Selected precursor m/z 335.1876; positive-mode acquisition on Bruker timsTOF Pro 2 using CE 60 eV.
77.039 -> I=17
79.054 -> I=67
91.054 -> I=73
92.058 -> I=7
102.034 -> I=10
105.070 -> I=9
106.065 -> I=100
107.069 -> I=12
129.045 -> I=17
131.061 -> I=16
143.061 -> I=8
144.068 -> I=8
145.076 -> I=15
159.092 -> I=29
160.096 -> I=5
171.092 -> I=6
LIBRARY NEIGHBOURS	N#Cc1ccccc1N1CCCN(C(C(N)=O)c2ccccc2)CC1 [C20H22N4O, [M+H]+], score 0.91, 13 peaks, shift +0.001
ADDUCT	[M+H]+
NEUTRAL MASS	334.1794
FORMULA	C20H22N4O
PRECURSOR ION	C20H23N4O+
FRAGMENTS	159.092 C10H11N2+; 145.076 C9H9N2+; 131.061 C8H7N2+; 129.045 C8H5N2+; 106.065 C7H8N+; 91.054 C7H7+; 79.054 C6H7+; 77.039 C6H5+
SMILES	N#Cc1ccc(N2CCCN(C(C(N)=O)c3ccccc3)CC2)cc1
NAME	2-[4-(4-cyanophenyl)-1,4-diazepan-1-yl]-2-phenylacetamide
